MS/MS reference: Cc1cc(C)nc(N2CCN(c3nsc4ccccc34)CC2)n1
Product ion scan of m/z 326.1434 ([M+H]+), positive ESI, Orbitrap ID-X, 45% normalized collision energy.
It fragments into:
m_z=136.0214, i=25
m_z=150.1023, i=999
m_z=176.1182, i=54
m_z=177.0480, i=494
m_z=326.1432, i=46
